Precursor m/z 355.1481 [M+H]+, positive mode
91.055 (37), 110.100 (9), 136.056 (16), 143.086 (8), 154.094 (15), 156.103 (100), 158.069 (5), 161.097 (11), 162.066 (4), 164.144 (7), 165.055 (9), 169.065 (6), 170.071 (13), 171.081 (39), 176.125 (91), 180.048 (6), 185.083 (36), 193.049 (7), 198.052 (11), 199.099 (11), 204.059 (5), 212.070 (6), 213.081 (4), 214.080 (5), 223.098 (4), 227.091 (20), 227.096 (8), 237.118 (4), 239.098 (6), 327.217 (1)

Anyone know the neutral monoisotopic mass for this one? 354.1402
What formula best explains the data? C20H22N2O2S
Major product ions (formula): 239.098 C12H17NO2S+, 213.081 C10H15NO2S+, 180.048 C9H10NOS+, 143.086 C11H11+, 91.055 C7H7+
What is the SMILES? CC(C)c1cccc2c1CCN(S(=O)(=O)Cc1cccc(C#N)c1)C2
Instrument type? Bruker timsTOF Pro 2
CE: 40 eV
CCS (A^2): 193.5
